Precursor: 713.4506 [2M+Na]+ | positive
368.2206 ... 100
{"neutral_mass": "345.2304", "formula": "C21H31NO3", "fragments": "368.2206 C21H31NNaO3+", "instrument": "Bruker timsTOF Pro 2", "collision_energy": "60 eV", "ccs": "259.3"}
